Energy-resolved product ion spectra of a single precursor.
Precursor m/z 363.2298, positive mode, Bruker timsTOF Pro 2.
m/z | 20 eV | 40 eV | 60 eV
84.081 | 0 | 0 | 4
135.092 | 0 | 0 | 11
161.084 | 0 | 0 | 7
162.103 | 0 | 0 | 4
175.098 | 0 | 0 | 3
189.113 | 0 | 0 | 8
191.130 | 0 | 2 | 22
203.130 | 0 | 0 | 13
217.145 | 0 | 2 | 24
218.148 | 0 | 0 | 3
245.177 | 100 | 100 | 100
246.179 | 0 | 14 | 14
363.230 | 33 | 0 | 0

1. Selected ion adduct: [M+H]+
2. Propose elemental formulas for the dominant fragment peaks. 245.177 C14H21N4+; 217.145 C12H17N4+; 203.130 C11H15N4+; 191.130 C10H15N4+
3. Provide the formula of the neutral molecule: C21H26N6
4. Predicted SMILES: c1ccc2c(c1)ncn2CC1CCCN1c1cc(N2CCCCC2)ncn1
